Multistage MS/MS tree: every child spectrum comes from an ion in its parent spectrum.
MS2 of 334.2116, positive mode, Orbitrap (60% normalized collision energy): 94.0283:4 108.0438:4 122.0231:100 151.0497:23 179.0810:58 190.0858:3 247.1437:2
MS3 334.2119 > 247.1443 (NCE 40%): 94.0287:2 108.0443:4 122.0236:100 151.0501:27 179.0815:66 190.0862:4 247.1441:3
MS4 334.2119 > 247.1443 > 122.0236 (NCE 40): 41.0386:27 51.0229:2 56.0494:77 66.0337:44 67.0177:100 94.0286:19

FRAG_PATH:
C18H28N3O3+ -(C4H9NO)-> C14H19N2O2+ -(C8H15N)-> C6H4NO2+
1. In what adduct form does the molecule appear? [M+H]+
2. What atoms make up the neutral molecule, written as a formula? C18H27N3O3
3. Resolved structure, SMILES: O=C(NCCCN1CCOCC1)c1ccnc(OC2CCCC2)c1
